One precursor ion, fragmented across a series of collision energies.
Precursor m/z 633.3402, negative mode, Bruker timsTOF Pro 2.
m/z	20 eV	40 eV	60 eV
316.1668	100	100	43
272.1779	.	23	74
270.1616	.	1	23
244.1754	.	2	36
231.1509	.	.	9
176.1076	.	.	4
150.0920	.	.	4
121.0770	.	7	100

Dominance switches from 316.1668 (C17H22N3O3-) to 121.0770 (C7H9N2-) across the collision energy range.
1. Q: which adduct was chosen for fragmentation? [2M-H]-
2. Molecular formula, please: C17H23N3O3
3. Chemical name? 1-(3-ethyl-6-methylpyridazine-4-carbonyl)-octahydro-1H-indole-2-carboxylic acid
4. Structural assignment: CCc1nnc(C)cc1C(=O)N1C(C(=O)O)CC2CCCCC21
